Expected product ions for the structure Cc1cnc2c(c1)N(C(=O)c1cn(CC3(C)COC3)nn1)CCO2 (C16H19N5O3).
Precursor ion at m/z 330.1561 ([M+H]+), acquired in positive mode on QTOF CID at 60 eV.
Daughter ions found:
peak;ProductMz;rel_int;ion
1;80.050;100;C5H6N+
2;109.052;84;C4H5N4+
3;151.087;78;C8H11N2O+
4;92.050;61;C6H6N+
5;81.058;51;C5H7N+
6;94.066;45;C6H8N+
7;135.056;44;C7H7N2O+
8;133.077;42;C8H9N2+
9;149.072;38;C8H9N2O+
10;117.045;30;C7H5N2+
11;107.060;27;C6H7N2+
12;96.081;21;C6H10N+
13;65.040;20;C5H5+
14;121.076;19;C7H9N2+
15;123.093;19;C7H11N2+
16;90.036;14;C6H4N+
17;145.076;13;C9H9N2+
18;118.054;13;C7H6N2+
19;77.040;12;C6H5+
20;108.044;12;C6H6NO+
